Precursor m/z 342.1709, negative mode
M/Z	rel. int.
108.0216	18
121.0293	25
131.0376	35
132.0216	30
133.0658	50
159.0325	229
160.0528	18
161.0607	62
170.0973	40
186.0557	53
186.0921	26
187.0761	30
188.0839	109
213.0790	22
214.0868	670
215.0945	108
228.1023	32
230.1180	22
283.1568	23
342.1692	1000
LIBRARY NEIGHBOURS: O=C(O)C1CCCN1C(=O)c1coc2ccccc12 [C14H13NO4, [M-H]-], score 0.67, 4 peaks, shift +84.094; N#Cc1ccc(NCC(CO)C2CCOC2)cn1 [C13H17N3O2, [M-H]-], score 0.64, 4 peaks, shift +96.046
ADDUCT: [M-H]-
NEUTRAL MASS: 343.1784
CANDIDATE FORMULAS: C18H27F2NOS (+0.1 ppm), C20H25NO4 (-0.5 ppm), C10H23F2N7O4 (+0.6 ppm), C12H29N3O6S (+1.4 ppm); 20 CHNOPSFCl formulas within 5 ppm
FORMULA: C20H25NO4
FRAGMENTS: 215.0945 C13H13NO2-, 214.0868 C13H12NO2-, 188.0839 C12H12O2-, 186.0557 C11H8NO2-, 170.0973 C12H12N-, 161.0607 C10H9O2-, 159.0325 C9H5NO2-, 133.0658 C9H9O-
CLASS: Anisoles
SMILES: COc1ccc(C2(C#N)CCC(C(=O)O)CC2)cc1OC1CCCC1
NAME: Cilomilast
INSTRUMENT: Orbitrap ID-X, MSn scans merged into one pseudo-MS2
COLLISION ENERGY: stepped or merged NCE 20/40/45/60
